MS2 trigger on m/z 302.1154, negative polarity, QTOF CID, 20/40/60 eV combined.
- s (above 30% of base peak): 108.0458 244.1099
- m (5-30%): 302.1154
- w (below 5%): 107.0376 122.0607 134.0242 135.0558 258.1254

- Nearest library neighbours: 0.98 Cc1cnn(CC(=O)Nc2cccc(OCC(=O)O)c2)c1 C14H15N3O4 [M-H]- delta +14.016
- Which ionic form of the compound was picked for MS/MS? [M-H]-
- exact_mass_neutral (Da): 303.1219
- Deduce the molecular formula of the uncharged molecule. C15H17N3O4
- Compound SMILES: CCn1ccc(CC(=O)Nc2cccc(OCC(=O)O)c2)n1
